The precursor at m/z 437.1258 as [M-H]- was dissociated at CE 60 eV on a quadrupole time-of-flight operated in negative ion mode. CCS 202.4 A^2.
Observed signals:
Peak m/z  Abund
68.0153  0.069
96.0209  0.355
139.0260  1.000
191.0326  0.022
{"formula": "C19H24Cl2N6O2", "smiles": "O=C(NCc1n[nH]c(=O)[nH]1)N1CCCC2(CCN(Cc3ccc(Cl)c(Cl)c3)C2)C1"}
